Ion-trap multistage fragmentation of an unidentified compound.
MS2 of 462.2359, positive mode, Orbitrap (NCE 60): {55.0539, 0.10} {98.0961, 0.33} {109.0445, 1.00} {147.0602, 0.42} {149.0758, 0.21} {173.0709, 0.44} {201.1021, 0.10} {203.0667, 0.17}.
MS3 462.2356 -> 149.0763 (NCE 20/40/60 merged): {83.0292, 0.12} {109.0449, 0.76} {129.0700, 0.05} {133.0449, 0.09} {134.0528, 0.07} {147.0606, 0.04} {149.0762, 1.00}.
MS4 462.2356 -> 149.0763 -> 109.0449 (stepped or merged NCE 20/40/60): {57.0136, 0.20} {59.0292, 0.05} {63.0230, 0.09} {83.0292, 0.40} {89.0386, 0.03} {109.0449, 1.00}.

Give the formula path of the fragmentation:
C28H30F2N3O+ -(C18H20FN3O)-> C10H10F+ -(C3H4)-> C7H6F+
Ionized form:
[M+H]+
Chemical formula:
C28H29F2N3O
Name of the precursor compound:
pimozide
Best-matching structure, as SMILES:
O=c1[nH]c2ccccc2n1C1CCN(CCCC(c2ccc(F)cc2)c2ccc(F)cc2)CC1
